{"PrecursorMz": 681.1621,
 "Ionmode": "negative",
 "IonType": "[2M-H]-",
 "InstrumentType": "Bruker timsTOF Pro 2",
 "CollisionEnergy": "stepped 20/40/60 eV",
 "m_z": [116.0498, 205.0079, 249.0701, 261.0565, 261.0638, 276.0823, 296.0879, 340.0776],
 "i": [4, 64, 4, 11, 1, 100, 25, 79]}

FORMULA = C14H16FN3O4S
RDBE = 8
SMILES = CC(C)c1nn(C)cc1NS(=O)(=O)c1cccc(C(=O)O)c1F
NAME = 2-fluoro-3-{[1-methyl-3-(propan-2-yl)-1H-pyrazol-4-yl]sulfamoyl}benzoic acid
